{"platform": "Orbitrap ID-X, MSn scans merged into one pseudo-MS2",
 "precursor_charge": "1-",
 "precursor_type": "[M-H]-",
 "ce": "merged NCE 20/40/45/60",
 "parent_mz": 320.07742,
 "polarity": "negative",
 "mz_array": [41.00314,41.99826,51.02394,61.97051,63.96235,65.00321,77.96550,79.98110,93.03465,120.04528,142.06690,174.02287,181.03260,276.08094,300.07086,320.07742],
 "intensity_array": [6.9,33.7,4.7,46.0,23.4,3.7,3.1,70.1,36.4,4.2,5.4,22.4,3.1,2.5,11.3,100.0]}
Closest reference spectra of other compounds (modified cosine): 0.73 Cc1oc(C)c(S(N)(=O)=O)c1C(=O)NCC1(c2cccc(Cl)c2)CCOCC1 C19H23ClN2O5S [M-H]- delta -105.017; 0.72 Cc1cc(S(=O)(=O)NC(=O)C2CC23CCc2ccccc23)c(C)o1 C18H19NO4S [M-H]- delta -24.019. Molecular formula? C13H17F2NO4S. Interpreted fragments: 93.03465 C6H5O-, 79.98110 H2NO2S-, 61.97051 NOS-. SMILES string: S(=O)(=O)(NC(=O)C1CCCC(F)(F)C1)c1cc(C)oc1C.
